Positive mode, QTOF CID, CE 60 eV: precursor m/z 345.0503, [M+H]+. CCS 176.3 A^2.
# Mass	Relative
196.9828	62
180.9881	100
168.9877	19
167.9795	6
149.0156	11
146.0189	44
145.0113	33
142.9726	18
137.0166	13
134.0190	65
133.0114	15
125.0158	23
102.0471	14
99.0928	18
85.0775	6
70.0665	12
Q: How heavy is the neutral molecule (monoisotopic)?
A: 344.0420
Q: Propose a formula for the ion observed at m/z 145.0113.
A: C9H5S+
Q: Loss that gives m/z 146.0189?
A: C5H12ClN2O2S
Q: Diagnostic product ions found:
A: 125.0158 = chlorobenzyl; 70.0665 = pyrrolinium (proline/pyrrolidine immonium)
Q: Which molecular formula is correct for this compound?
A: C14H17ClN2O2S2
Q: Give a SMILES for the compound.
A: C1CC(N(C)S(=O)(=O)c2c(C)sc3ccc(Cl)cc23)CN1
